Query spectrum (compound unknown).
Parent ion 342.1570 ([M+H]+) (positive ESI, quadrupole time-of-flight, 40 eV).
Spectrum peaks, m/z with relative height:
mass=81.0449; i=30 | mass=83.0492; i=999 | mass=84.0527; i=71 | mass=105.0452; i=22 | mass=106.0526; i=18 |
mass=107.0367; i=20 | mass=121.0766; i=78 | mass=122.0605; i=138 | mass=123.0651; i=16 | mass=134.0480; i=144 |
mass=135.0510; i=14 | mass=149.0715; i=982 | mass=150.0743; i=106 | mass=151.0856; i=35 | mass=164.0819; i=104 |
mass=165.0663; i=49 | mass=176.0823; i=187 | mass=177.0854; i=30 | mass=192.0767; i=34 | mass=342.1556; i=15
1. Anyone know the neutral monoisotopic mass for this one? 341.1488
2. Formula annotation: C17H19N5O3
3. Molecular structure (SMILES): COc1cc(-c2noc(C3OCCC3Cn3cccn3)n2)cnc1C
